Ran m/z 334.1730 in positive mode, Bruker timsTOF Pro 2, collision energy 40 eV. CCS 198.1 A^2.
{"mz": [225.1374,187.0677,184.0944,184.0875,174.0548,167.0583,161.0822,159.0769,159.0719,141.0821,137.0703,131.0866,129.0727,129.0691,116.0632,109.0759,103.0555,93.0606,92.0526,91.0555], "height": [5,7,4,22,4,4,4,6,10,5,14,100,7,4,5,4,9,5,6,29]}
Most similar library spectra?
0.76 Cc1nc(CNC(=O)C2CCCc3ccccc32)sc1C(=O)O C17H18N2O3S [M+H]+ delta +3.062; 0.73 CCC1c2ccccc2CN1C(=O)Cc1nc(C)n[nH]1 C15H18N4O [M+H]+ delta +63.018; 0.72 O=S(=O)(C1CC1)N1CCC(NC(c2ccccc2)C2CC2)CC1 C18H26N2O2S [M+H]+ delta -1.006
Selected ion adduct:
[M+H]+
What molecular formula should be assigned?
C18H21F2N3O
Which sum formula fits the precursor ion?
C18H22F2N3O+
Any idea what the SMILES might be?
Cc1nn(C(F)F)c(C)c1CC(=O)NC1CCc2ccccc2C1
